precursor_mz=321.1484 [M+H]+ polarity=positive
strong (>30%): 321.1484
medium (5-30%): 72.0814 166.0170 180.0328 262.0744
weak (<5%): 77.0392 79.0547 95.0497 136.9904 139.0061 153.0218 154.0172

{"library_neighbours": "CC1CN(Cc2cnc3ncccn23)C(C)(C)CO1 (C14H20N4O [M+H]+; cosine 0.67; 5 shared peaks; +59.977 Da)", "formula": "C16H21ClN4O", "fragments": "262.0744 C13H13ClN3O+, 180.0328 C8H7ClN3+, 166.0170 C7H5ClN3+, 154.0172 C6H5ClN3+, 136.9904 C6H2ClN2+, 72.0814 C4H10N+", "groups": "tertiary amine, nitrile, pyridine, pyrrolidine, aryl chloride", "smiles": "CCN(C)CC12COCC1CN(c1ncc(C#N)cc1Cl)C2", "instrument": "Bruker timsTOF Pro 2", "collision_energy": "20/40/60 eV combined"}
